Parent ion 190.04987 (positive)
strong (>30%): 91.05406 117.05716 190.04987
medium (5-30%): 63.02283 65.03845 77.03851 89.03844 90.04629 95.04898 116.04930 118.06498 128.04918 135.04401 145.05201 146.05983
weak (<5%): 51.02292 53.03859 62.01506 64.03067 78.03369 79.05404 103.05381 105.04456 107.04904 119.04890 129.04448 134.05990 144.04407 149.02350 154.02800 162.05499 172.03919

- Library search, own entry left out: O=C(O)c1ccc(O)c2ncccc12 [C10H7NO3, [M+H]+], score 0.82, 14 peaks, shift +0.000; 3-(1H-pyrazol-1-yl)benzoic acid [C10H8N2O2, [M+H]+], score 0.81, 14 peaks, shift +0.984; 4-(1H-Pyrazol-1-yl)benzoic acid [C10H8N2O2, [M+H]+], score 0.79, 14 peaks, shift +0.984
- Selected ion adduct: [M+H]+
- Deduce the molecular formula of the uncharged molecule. C10H7NO3
- For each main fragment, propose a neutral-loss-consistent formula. 146.05983 C9H8NO+; 118.06498 C8H8N+; 117.05716 C8H7N+; 116.04930 C8H6N+; 89.03844 C7H5+
- Which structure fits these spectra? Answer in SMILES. O=C(O)c1cccc(-c2cnco2)c1
- Chemical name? 3-(1,3-oxazol-5-yl)benzoic Acid
- Which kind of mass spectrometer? Orbitrap ID-X, MSn scans merged into one pseudo-MS2
- Which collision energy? NCE 20/40/45/60 merged
